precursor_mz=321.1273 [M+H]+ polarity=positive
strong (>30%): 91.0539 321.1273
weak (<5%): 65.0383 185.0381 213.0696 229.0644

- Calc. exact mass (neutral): 320.1195
- Candidate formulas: C16H20N2O3S (+1.7 ppm), C15H22ClFO4 (+3.0 ppm), C13H18F6O2 (-3.4 ppm); 28 CHNOPSFCl formulas within 5 ppm
- Suggest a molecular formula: C16H20N2O3S
- What's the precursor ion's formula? C16H21N2O3S+
- Structurally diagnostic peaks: 91.0539 = benzyl/tropylium
- List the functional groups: ester, benzene ring, thiazole
- SMILES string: CCOC(=O)c1sc(NCCOCc2ccccc2)nc1C
- Compound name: ethyl 2-{[2-(benzyloxy)ethyl]amino}-4-methyl-1,3-thiazole-5-carboxylate
- Which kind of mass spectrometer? Orbitrap ID-X
- Which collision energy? NCE 20/30/60 merged
